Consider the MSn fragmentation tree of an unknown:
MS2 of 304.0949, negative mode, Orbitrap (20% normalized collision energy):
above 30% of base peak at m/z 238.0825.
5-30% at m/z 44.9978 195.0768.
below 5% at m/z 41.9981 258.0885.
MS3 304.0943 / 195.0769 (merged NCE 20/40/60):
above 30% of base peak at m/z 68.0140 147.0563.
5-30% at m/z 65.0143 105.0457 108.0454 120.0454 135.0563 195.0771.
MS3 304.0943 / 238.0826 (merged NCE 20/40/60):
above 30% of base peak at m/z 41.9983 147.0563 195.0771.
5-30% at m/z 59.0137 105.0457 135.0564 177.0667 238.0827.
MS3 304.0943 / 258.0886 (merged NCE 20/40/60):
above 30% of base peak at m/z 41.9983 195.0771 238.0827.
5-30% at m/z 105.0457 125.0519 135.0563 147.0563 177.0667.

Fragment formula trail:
C11H15FN3O6-, minus C2H4FNO3 gives C9H11N2O3-
C11H15FN3O6-, minus CH3FO2 gives C10H12N3O4-
C11H15FN3O6-, minus CH2O2 gives C10H13FN3O4-
Q: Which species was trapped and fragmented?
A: [M+HCOO]-
Q: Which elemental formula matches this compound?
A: C10H14FN3O4
Q: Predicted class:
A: Pyrimidine nucleosides / Pyrimidine 2-deoxyribonucleosides
Q: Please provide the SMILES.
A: CC1(F)C(O)C(CO)OC1n1ccc(N)nc1=O
